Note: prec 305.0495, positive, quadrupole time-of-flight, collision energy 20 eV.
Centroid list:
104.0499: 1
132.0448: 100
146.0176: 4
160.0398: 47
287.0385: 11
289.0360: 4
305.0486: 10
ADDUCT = [M+H]+
NEUTRAL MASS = 304.0415
CANDIDATE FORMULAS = C15H10ClFN2O2 (+2.4 ppm), C10H10ClF5N2O (+6.7 ppm), C17H9N2O2P (+6.8 ppm), C9H13N4O4PS (+8.9 ppm); 69 CHNOPSFCl formulas within 10 ppm
FORMULA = C15H10ClFN2O2
FRAGMENTS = 287.0385 C15H9ClFN2O+; 160.0398 C9H6NO2+; 146.0176 C6H6ClFN+; 132.0448 C8H6NO+
GROUPS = amide; benzene ring; aryl fluoride; aryl chloride
SMILES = O=C(Cc1noc2ccccc12)Nc1ccc(Cl)c(F)c1
